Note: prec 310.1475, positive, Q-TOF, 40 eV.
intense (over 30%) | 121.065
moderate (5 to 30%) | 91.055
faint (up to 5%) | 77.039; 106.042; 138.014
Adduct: [M+H]+
Formula: C16H23NO3S
Smiles: c1ccc(OC)cc1CS(=O)C(C)C(=O)NC1CCCC1
